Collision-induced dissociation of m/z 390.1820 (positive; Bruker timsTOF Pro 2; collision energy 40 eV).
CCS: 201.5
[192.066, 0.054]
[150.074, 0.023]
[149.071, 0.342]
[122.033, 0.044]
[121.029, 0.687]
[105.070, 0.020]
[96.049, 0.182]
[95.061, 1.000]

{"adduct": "[M+H]+", "neutral_mass": "389.1739", "candidate_formulas": "C23H23N3O3 (+2.0 ppm), C11H27N5O10 (-2.7 ppm), C17H31ClF3NOS (-5.1 ppm), C20H25ClFN5 (-9.1 ppm); 92 CHNOPSFCl formulas within 10 ppm", "formula": "C23H23N3O3", "smiles": "CC(Oc1ccc(C(=O)NCCC(=O)Nc2ccncc2)cc1)c1ccccc1"}
